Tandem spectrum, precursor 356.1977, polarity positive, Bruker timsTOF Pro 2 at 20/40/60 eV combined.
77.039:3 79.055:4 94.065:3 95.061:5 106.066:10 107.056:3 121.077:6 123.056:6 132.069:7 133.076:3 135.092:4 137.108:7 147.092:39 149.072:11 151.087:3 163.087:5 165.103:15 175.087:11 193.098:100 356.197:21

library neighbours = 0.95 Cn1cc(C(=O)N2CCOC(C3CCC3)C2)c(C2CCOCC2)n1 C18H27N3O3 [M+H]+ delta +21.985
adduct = [M+H]+
formula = C20H25N3O3
groups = amide; benzene ring; pyrazole
name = 2-methyl-4-[1-methyl-3-(oxan-4-yl)-1H-pyrazole-4-carbonyl]-2,3,4,5-tetrahydro-1,4-benzoxazepine
smiles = C1(c2nn(C)cc2C(=O)N2Cc3ccccc3OC(C)C2)CCOCC1
